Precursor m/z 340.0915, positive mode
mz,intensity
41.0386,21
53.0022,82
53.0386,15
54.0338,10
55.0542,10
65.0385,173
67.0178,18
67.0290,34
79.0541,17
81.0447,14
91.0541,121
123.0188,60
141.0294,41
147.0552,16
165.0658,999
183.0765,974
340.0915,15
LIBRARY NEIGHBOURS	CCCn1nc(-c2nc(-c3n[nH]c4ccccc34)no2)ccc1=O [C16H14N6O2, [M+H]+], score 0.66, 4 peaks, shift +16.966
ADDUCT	[M+H]+
CANDIDATE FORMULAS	C14H17ClF3NO3 (-2.0 ppm), C15H15F2N3O2S (-3.2 ppm), C21H13N3S (+3.6 ppm), C8H20F2N3O5PS (+3.8 ppm), C9H15ClFN7O4 (-4.7 ppm); 41 CHNOPSFCl formulas within 5 ppm
FORMULA	C15H15F2N3O2S
PRECURSOR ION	C15H16F2N3O2S+
FRAGMENTS	165.0658 C8H9N2O2+; 123.0188 C5H3N2O2+; 67.0290 C3H3N2+
SMILES	O=C(Nc1ccc(SC(F)F)cc1)c1cc2n(n1)CCCC2O
INSTRUMENT	Orbitrap ID-X, MSn scans merged into one pseudo-MS2
COLLISION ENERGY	merged NCE 20/30/40/60
